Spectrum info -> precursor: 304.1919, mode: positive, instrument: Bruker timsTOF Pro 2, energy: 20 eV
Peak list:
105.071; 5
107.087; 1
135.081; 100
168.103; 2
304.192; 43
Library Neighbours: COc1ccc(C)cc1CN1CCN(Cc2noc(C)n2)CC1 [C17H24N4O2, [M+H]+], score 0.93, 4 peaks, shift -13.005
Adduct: [M+H]+
Candidate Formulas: C15H26FNO4 (+0.1 ppm), C11H25N7OS (+1.6 ppm), C18H25NO3 (+3.9 ppm), C13H25F4NO2 (+8.2 ppm), C11H22FN7O2 (+9.0 ppm); 12 CHNOPSFCl formulas within 10 ppm
Formula: C18H25NO3
Fragments: 135.081 C9H11O+, 105.071 C8H9+
Rdbe: 7
Name: 1-[(2-methoxy-5-methylphenyl)methyl]-octahydro-1H-indole-2-carboxylic acid
Smiles: COc1ccc(C)cc1CN1C(C(=O)O)CC2CCCCC21
